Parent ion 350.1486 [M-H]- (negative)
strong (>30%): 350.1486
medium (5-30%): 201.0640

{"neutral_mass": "351.1558", "candidate_formulas": "C18H20F3N3O (+0.1 ppm), C10H24F3N5O3S (+1.9 ppm), C13H18FN9O2 (-2.5 ppm), C21H19F2N3 (+3.3 ppm), C15H21N5O5 (+4.6 ppm); 24 CHNOPSFCl formulas within 5 ppm", "formula": "C18H20F3N3O", "fragments": "201.0640 C9H8F3N2-", "smiles": "c1cccc(CCNC(=O)Cn2nc(C(F)(F)F)c3c2CCCC3)c1", "instrument": "Orbitrap ID-X", "collision_energy": "NCE 20"}
